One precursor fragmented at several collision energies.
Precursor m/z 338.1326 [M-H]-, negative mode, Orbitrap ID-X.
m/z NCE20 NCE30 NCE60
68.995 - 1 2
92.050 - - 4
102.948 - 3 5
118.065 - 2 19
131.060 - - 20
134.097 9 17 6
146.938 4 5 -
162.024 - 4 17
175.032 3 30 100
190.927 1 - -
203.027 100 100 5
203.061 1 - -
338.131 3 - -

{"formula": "C19H21N3OS", "smiles": "Cc1cccc2[nH]c(SCC(=O)N(c3ccccc3)C(C)C)nc12"}
